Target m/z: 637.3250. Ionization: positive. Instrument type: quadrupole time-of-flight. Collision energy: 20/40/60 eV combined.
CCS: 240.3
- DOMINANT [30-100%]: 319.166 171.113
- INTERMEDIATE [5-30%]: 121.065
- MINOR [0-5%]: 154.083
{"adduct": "[2M+H]+", "neutral_mass": "318.1580", "formula": "C17H22N2O4", "fragments": "319.166 C17H23N2O4+, 171.113 C8H15N2O2+, 121.065 C8H9O+", "smiles": "Cc1ccc(CC(=O)N2CCC(CN3CCOC3=O)C2)cc1O", "name": "3-({1-[2-(3-hydroxy-4-methylphenyl)acetyl]pyrrolidin-3-yl}methyl)-1,3-oxazolidin-2-one"}
